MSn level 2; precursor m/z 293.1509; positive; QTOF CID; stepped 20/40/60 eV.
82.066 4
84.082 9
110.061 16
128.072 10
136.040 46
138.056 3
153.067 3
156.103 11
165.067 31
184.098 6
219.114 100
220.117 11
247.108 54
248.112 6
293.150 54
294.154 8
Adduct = [M+H]+
Formula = C15H20N2O4
Fragments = 247.108 C13H15N2O3+; 219.114 C12H15N2O2+; 136.040 C7H6NO2+
Smiles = C1CC1c1cc(C(=O)N2CCC(C(=O)OCC)CC2)no1
